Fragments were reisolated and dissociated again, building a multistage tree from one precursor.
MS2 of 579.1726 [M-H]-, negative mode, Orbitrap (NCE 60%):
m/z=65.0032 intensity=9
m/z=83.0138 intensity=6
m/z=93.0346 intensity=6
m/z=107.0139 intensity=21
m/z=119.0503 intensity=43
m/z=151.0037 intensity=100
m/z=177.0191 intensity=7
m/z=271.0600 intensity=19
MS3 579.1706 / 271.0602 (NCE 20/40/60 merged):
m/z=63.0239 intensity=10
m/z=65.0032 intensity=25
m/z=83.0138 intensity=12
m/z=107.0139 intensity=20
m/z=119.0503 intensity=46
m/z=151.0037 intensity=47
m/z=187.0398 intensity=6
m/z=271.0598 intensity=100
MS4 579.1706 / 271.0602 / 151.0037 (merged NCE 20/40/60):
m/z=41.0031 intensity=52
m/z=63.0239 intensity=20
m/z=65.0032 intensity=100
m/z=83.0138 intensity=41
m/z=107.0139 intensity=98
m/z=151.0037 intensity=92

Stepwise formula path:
C27H31O14-, minus C12H20O9 gives C15H11O5-, minus C8H8O gives C7H3O4-
1. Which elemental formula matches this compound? C27H32O14
2. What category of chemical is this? Phenylpropanoids and polyketides > Flavonoids > Flavonoid glycosides
3. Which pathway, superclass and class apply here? Shikimates and Phenylpropanoids; Flavonoids; Flavanones
4. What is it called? Naringenin-7-O-rutinoside
5. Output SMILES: CC1OC(OCC2OC(Oc3cc(O)c4c(c3)OC(c3ccc(O)cc3)CC4=O)C(O)C(O)C2O)C(O)C(O)C1O
6. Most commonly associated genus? Citrus
